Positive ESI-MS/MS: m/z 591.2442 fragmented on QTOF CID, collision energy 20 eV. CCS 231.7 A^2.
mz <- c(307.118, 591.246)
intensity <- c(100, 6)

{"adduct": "[2M+Na]+", "formula": "C15H16N4O2", "rdbe": "10"}
